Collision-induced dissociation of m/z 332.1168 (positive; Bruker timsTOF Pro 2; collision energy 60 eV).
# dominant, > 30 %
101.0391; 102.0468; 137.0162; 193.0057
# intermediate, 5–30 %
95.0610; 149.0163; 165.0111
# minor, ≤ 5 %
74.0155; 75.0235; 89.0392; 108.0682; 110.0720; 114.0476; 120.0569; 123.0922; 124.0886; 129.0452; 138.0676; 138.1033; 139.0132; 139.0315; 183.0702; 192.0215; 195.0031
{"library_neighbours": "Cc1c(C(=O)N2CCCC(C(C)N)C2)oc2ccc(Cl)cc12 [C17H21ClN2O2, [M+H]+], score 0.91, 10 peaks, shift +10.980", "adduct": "[M+H]+", "formula": "C17H18ClN3O2", "fragments": "193.0057 C10H6ClO2+, 137.0162 C8H6Cl+, 102.0468 C8H6+", "smiles": "CCn1nc(C)c(NC(=O)c2oc3c(Cl)cccc3c2C)c1C", "name": "7-chloro-N-(1-ethyl-3,5-dimethyl-1H-pyrazol-4-yl)-3-methyl-1-benzofuran-2-carboxamide"}
